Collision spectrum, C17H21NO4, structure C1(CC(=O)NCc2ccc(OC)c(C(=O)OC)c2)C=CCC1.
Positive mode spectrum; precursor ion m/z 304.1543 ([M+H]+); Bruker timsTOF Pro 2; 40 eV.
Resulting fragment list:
[91.055, 44] C7H7+
[105.035, 24] C7H5O+
[119.049, 59] C8H7O+
[133.029, 213] C8H5O2+
[149.060, 152] C9H9O2+
[179.071, 999] C10H11O3+
